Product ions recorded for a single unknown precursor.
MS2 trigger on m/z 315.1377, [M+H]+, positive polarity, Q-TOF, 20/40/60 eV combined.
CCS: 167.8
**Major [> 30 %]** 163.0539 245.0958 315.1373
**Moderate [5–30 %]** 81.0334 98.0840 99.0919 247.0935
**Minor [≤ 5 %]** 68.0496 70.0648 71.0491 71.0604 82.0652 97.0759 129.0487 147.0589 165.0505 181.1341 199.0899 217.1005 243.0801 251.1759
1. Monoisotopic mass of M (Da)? 314.1300
2. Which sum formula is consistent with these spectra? C14H22N2O4S
3. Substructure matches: amide, sulfonamide, furan
4. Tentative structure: Cc1ccc(S(=O)(=O)N2CCCN(C(=O)C(C)C)CC2)o1
